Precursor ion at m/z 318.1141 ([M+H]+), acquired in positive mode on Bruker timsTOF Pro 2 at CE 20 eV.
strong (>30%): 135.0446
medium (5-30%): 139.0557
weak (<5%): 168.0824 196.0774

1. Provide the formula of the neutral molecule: C17H16FNO4
2. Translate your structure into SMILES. CC(Oc1ccccc1F)C(=O)NCc1ccc2c(c1)OCO2
3. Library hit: N-[(1,3-dioxaindan-5-yl)methyl]-2-(2-fluorophenoxy)propanamide
